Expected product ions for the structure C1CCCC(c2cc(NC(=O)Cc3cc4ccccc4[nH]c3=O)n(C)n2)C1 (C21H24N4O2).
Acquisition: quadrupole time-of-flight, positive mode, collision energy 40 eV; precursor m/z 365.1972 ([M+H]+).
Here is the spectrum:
strong (>30%): 158.061 [C10H8NO+] 180.150 [C10H18N3+]
medium (5-30%): 98.072 [C4H8N3+] 130.066 [C9H8N+] 186.055 [C11H8NO2+]
